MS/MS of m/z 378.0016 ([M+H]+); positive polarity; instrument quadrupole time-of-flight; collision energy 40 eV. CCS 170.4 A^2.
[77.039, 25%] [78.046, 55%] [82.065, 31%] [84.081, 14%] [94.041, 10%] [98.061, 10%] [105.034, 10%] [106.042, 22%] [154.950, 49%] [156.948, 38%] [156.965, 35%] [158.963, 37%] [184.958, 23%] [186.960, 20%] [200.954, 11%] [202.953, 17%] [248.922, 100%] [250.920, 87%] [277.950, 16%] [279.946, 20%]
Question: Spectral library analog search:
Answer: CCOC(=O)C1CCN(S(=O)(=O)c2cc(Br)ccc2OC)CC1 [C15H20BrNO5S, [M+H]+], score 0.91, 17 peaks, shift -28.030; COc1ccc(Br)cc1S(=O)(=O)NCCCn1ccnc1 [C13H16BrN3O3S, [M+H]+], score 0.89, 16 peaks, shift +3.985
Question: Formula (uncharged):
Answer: C13H16BrNO5S
Question: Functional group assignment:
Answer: carboxylic acid; methoxy; sulfonamide; benzene ring; piperidine; aryl bromide
Question: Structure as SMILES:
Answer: COc1ccc(Br)cc1S(=O)(=O)N1CCC(C(=O)O)CC1
